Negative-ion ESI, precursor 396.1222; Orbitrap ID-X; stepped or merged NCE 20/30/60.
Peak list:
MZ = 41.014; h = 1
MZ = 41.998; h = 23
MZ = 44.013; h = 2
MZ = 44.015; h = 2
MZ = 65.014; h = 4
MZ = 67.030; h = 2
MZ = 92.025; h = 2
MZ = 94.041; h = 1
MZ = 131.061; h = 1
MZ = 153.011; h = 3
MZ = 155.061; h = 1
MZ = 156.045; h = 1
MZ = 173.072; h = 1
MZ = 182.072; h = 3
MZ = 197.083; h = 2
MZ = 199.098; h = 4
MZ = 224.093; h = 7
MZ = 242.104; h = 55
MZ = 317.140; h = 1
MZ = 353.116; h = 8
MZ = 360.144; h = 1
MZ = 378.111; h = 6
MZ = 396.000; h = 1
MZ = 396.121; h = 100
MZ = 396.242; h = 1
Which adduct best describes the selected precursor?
[M-H]-
Major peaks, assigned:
378.111 C20H17ClN5O-, 353.116 C19H18ClN4O-, 242.104 C12H12N5O-, 224.093 C12H10N5-, 199.098 C11H11N4-, 153.011 C8H6ClO-, 41.998 CNO-
Fragment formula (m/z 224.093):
C12H10N5-
Formula:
C20H20ClN5O2
RDBE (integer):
13
Q: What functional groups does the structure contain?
amide; phenol; benzene ring; pyrimidine; aryl chloride
Which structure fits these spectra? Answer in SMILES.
NC(=O)c1cnc(NCCc2ccc(O)c(Cl)c2)nc1NCc1ccccc1
